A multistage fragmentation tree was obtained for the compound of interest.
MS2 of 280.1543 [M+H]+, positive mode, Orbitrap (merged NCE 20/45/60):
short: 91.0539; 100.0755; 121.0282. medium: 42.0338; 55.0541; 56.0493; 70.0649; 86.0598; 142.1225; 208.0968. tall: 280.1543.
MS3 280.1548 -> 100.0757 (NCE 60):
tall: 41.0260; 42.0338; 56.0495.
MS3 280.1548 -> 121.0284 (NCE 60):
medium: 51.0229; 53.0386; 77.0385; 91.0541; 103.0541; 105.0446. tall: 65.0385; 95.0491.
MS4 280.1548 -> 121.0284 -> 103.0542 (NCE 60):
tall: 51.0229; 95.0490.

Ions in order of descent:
C15H22NO4+ -(C10H12O3)-> C5H10NO+
C15H22NO4+ -(C8H17NO2)-> C7H5O2+
Top-ranked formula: C15H21NO4
In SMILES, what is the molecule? CCC1COCCN1CCOc1cccc(C(=O)O)c1
